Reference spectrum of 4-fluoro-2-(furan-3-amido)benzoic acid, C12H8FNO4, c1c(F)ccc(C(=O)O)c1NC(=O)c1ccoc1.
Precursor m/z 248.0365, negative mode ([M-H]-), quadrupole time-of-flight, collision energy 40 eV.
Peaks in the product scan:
176.0511 68
148.0562 48
146.0408 35
136.0203 96
116.0135 73
110.0416 999
90.0356 76
67.0198 54
